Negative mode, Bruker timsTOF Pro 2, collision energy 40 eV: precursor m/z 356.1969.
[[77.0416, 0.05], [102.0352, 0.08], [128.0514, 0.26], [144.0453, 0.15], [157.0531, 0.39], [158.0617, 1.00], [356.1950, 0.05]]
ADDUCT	[M-H]-
FORMULA	C20H27N3O3
FRAGMENTS	158.0617 C10H8NO-, 157.0531 C10H7NO-, 128.0514 C9H6N-
GROUPS	amide, methoxy, tertiary amine, benzene ring, pyridine, piperidine
SMILES	COCCN1CCC(CNC(=O)Cn2ccc(=O)c3ccccc32)CC1
